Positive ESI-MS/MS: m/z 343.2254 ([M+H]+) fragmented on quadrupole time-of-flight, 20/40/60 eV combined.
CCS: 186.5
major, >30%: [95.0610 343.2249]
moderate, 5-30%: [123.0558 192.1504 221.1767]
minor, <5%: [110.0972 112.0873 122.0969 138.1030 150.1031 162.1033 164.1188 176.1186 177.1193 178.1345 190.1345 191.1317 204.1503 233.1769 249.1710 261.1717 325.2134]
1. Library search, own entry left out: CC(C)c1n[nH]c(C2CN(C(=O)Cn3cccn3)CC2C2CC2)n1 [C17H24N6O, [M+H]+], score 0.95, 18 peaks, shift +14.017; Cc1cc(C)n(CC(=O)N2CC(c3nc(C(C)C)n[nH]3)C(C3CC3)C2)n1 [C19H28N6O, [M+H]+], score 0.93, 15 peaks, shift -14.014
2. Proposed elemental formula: C18H26N6O
3. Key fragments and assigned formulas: 261.1717 C14H21N4O+, 233.1769 C13H21N4+, 221.1767 C12H21N4+, 192.1504 C11H18N3+, 150.1031 C8H12N3+, 123.0558 C6H7N2O+, 112.0873 C5H10N3+, 95.0610 C5H7N2+
4. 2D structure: Cc1ccn(CC(=O)N2CC(c3nc(C(C)C)n[nH]3)C(C3CC3)C2)n1
